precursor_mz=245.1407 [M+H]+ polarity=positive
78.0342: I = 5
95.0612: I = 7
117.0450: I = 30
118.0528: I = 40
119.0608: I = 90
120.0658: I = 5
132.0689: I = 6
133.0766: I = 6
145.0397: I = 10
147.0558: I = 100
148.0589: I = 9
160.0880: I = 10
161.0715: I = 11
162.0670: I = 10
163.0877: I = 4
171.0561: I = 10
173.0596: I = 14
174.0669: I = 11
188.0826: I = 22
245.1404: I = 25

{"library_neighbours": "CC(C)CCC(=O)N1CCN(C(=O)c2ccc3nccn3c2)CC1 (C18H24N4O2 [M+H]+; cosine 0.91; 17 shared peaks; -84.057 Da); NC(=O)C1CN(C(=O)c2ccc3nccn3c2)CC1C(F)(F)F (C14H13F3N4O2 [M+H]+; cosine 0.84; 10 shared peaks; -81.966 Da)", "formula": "C13H16N4O", "fragments": "188.0826 C10H10N3O+, 147.0558 C8H7N2O+, 119.0608 C7H7N2+, 118.0528 C7H6N2+, 117.0450 C7H5N2+", "rdbe": "8", "smiles": "CC1CNCCN1C(=O)c1ccc2nccn2c1", "instrument": "Bruker timsTOF Pro 2", "collision_energy": "40 eV"}
